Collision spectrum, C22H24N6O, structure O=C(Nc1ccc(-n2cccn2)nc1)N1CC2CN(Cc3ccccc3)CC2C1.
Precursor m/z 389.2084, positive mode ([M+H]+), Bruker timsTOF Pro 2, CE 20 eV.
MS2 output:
#mass/charge,norm. int.,label
91.0550,0.10,C7H7+
187.0626,0.16,C9H7N4O+
203.1552,0.21,C13H19N2+
277.1093,0.60,
389.2092,1.00,C22H25N6O+
CCS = 196.7
